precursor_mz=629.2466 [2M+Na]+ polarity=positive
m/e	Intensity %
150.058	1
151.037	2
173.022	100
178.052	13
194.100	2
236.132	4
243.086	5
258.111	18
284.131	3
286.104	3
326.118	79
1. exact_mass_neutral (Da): 303.1282
2. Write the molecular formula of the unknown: C14H19F2NO4
3. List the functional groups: amide; alcohol; methoxy; benzene ring
4. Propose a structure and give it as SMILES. c1cc(OC)c(OC(F)F)c(C(=O)NC(CO)C(C)C)c1
5. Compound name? 2-(difluoromethoxy)-N-[(2S)-1-hydroxy-3-methylbutan-2-yl]-3-methoxybenzamide
6. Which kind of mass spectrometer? Bruker timsTOF Pro 2
7. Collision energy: 60 eV
8. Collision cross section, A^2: 241.7
